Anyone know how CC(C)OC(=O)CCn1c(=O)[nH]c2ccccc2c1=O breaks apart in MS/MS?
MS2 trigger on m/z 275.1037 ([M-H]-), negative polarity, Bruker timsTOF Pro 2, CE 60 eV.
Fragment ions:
Peak m/z	Abund
71.013	2.3
74.004	2.5
115.029	5.4
117.044	7.6
118.028	10.3
145.038	2.7
161.035	100.0
